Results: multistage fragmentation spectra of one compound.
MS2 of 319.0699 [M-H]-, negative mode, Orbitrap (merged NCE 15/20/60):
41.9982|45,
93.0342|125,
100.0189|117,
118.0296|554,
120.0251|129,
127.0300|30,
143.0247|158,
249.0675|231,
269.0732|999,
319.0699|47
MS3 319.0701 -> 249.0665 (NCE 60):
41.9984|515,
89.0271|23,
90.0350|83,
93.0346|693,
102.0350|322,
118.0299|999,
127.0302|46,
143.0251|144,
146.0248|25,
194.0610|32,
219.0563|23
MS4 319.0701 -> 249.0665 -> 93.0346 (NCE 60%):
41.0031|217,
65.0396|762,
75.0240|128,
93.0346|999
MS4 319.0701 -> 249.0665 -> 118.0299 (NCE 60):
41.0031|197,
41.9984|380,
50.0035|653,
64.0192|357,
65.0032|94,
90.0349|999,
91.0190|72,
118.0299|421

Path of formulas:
C16H10F3N2O2- -(CHF3)-> C15H9N2O2- -(C9H4N2O)-> C6H5O-
C16H10F3N2O2- -(CHF3)-> C15H9N2O2- -(C8H5NO)-> C7H4NO-
{"formula": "C16H11F3N2O2", "smiles": "FC(F)Oc1ccccc1C(=O)NCc1ccc(C#N)cc1F"}
